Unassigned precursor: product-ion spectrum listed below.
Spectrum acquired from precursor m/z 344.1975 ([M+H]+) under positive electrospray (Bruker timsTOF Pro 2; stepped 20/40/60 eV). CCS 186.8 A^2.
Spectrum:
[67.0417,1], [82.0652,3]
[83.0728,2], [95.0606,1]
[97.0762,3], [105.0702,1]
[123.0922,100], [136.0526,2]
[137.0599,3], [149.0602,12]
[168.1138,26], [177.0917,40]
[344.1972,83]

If [M+H]+ is correct, the neutral compound is 344.1975 - 1.0073 = 343.1902 Da.
Searched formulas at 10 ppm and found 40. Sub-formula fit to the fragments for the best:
C12H25N9OS -0.2 ppm, 100%
C16H26FN3O4 -1.5 ppm, 100%
C19H25N3O3 +1.8 ppm, 100%
Equal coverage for C19H25N3O3 and C12H25N9OS in the MS/MS; the formula we report is C19H25N3O3 (+1.8 ppm, RDBE 9).
Product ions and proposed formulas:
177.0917 C11H13O2+, loss of C8H13N3O
168.1138 C8H14N3O+, loss of C11H12O2
149.0602 C9H9O2+, loss of C10H17N3O
123.0922 C7H11N2+, loss of C12H15NO3
97.0762 C5H9N2+, loss of C14H17NO3
Each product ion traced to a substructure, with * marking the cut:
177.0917 *C(C)(C)c1ccc2c(c1)OCCO2
168.1138 *NC(=O)C(C)c1c(C)n[nH]c1C
123.0922 *C(C)c1c(C)n[nH]c1C
97.0762 *c1c(C)n[nH]c1C
The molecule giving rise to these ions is Cc1n[nH]c(C)c1C(C)C(=O)NC(C)(C)c1ccc2c(c1)OCCO2 (C19H25N3O3).
FYI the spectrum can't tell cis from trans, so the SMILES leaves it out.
